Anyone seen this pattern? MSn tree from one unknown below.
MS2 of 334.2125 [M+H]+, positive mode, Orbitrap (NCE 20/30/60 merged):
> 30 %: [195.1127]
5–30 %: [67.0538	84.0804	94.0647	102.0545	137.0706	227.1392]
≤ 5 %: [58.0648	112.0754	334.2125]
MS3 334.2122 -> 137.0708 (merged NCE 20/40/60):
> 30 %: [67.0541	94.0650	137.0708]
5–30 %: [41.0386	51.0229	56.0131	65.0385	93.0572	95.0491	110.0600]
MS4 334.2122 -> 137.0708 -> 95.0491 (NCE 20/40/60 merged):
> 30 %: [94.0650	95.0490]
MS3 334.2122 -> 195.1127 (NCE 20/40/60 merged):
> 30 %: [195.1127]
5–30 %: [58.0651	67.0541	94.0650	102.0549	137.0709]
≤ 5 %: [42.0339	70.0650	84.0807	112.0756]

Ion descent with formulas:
C18H28N3O3+ -(C11H19NO2)-> C7H9N2O+ -(CH2N2)-> C6H7O+
C18H28N3O3+ -(C8H13NO)-> C10H15N2O2+
Molecular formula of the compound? C18H27N3O3
Annotation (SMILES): COCC(C)NC(=O)C1CCCN(C(=O)Nc2cccc(C)c2)C1
